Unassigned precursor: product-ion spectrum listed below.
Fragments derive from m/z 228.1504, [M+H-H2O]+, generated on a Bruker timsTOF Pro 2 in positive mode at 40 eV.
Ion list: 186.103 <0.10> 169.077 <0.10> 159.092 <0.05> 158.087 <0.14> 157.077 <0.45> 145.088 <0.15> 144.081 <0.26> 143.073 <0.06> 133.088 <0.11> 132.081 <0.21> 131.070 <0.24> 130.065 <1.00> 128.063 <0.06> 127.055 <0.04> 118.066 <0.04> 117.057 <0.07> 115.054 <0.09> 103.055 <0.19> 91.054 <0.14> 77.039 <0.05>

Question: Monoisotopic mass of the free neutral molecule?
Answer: 245.1528
Question: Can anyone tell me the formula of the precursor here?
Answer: C14H18N3+
Question: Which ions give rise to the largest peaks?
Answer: 145.088 C10H11N+, 144.081 C10H10N+, 133.088 C9H11N+, 132.081 C9H10N+, 130.065 C9H8N+, 115.054 C9H7+, 103.055 C8H7+, 91.054 C7H7+
Question: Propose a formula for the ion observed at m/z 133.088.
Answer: C9H11N+
Question: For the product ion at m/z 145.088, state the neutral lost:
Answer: C4H7N2
Question: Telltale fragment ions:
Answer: 91.054 = benzyl/tropylium, 77.039 = phenyl
Question: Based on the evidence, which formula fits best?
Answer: C14H19N3O
Question: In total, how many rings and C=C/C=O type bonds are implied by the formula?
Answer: 7
Question: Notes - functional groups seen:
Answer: alcohol; aniline nitrogen; benzene ring; pyrazole
Question: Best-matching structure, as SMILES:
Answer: CC(CCn1cccn1)Nc1cccc(CO)c1
Question: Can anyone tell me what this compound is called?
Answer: (3-{[4-(1H-pyrazol-1-yl)butan-2-yl]amino}phenyl)methanol
